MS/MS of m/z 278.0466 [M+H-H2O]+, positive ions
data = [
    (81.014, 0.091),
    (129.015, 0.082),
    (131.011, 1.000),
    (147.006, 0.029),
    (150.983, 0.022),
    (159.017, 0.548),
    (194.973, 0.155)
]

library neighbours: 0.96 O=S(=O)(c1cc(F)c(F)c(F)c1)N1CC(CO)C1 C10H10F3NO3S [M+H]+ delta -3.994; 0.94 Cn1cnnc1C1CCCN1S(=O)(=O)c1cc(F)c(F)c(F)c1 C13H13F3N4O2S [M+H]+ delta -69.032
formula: C11H12F3NO3S
fragments: 194.973 C6H2F3O2S+; 131.011 C6H2F3+
smiles: O=S(=O)(NCC(O)C1CC1)c1cc(F)c(F)c(F)c1
instrument: Bruker timsTOF Pro 2
collision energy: 40 eV
ccs: 151.9
